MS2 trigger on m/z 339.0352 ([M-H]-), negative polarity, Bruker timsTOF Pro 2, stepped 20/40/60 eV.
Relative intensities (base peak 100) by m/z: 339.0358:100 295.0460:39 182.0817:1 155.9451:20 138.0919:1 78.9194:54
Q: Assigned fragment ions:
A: 295.0460 C13H16BrN2O-; 155.9451 C5H3BrN-; 78.9194 Br-
Q: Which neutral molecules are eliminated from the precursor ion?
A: CO2 (carbon dioxide) to 295.0460
Q: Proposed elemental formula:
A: C14H17BrN2O3
Q: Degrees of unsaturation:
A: 7
Q: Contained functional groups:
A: carboxylic acid; amide; pyridine; piperidine; aryl bromide
Q: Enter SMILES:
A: O=C(O)CCC1CCCCN1C(=O)c1cncc(Br)c1
